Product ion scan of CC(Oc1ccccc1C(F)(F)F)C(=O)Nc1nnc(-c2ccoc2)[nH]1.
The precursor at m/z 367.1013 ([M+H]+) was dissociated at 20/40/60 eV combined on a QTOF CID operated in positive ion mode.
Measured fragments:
367.1017 999
347.0957 85
327.0894 151
307.0839 69
299.0947 503
279.0884 852
206.0804 214
205.0730 163
187.0624 174
177.0779 973
177.0404 69
171.0564 87
167.0510 190
150.0542 702
149.0829 172
149.0411 125
147.0448 86
143.0308 106
94.0293 146
82.0534 66
CCS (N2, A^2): 181.3
